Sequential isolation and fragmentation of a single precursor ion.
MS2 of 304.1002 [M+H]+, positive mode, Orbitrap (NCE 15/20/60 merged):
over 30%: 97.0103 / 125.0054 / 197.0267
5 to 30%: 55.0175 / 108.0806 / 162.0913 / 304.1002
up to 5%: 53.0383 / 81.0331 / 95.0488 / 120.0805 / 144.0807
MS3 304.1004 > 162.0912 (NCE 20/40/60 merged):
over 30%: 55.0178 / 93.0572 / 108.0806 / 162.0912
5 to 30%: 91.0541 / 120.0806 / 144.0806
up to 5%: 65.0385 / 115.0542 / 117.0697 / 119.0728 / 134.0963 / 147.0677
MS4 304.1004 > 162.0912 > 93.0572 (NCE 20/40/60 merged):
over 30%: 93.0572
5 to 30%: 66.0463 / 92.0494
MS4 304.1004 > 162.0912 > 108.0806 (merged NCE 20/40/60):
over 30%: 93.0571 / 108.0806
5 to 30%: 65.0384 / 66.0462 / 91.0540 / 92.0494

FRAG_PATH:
C16H18NO3S+ -(C6H6O2S)-> C10H12NO+ -(C4H5O)-> C6H7N+
C16H18NO3S+ -(C6H6O2S)-> C10H12NO+ -(C3H2O)-> C7H10N+
Molecular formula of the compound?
C16H17NO3S
Annotated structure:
Cc1ccccc1NC(=O)CCS(=O)(=O)c1ccccc1
